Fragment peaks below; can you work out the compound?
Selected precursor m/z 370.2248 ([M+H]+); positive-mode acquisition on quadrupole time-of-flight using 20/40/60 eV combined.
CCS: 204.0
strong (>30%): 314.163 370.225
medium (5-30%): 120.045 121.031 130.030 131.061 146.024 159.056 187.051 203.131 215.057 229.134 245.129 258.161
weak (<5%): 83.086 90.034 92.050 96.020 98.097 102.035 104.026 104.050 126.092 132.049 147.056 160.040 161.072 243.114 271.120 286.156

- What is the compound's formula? C20H27N5O2
- What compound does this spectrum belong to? 1-tert-butyl-N-[4-(2-methylpiperidine-1-carbonyl)phenyl]-1H-1,2,3-triazole-4-carboxamide
- Molecular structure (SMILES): CC1CCCCN1C(=O)c1ccc(NC(=O)c2cn(C(C)(C)C)nn2)cc1
